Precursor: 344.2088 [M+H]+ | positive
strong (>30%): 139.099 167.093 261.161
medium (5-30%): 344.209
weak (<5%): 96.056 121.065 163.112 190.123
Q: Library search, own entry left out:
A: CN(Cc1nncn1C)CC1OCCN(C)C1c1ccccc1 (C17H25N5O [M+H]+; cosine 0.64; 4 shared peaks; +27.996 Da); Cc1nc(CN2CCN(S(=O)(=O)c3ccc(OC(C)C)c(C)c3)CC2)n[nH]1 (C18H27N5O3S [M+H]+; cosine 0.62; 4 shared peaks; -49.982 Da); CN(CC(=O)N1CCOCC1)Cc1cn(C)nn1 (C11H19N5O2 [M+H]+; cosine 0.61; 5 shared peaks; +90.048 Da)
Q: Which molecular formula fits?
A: C18H25N5O2
Q: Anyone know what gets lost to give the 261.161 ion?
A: C3H5N3
Q: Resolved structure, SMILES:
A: COc1ccc(C2CCCN2C(=O)CN(C)Cc2nncn2C)cc1
Q: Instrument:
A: Bruker timsTOF Pro 2
Q: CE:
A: 20 eV
Q: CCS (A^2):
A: 185.8
